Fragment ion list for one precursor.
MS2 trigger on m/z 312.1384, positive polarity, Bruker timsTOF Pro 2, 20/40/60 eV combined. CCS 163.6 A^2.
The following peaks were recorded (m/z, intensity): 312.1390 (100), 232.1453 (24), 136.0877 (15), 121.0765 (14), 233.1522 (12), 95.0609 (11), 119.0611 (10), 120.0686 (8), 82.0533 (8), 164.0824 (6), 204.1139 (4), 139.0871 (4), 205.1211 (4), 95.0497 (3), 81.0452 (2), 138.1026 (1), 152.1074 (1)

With [M+H]+ as the ion type, we get M = 312.1384 - 1.0073 = 311.1311.
Taking C14H21N3O3S from the 33 candidates at 10 ppm (+2.4 ppm error, RDBE 6).
Key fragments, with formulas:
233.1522 C13H19N3O+, loss of CH3O2S
232.1453 C13H18N3O+, loss of CH4O2S
136.0877 C7H10N3+, loss of C7H12O3S
121.0765 C7H9N2+, loss of C7H13NO3S
120.0686 C7H8N2+, loss of C7H14NO3S
119.0611 C7H7N2+, loss of C7H15NO3S
95.0609 C5H7N2+, loss of C9H15NO3S
Observed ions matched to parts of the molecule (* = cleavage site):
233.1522 *C1(C(=O)NC2CCc3nccn3C2)CCCC1
232.1453 *C1(C(=O)NC2CCc3nccn3C2)CCCC1
136.0877 *NC1CCc2nccn2C1
121.0765 *C1CCc2nccn2C1
Hence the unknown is CS(=O)(=O)C1(C(=O)NC2CCc3nccn3C2)CCCC1, corresponding to C14H21N3O3S.
